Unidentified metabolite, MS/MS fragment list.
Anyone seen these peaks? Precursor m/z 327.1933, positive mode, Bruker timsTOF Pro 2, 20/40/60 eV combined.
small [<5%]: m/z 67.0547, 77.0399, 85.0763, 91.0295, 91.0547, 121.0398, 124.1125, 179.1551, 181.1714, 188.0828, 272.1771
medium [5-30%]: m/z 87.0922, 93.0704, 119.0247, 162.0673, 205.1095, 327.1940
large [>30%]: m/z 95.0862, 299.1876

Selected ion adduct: [M+H]+. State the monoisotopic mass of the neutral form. 326.1855. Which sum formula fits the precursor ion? C17H23N6O+. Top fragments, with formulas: 95.0862 C7H11+, 93.0704 C7H9+, 87.0922 C4H11N2+. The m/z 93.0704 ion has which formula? C7H9+. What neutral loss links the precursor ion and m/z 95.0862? C10H12N6O. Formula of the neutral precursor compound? C17H22N6O. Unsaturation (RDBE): 10. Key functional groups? amide; tertiary amine; pyridine; piperazine. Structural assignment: O=C(c1ccc2nnnn2c1)N1CCN(C2CC3CCC2C3)CC1.
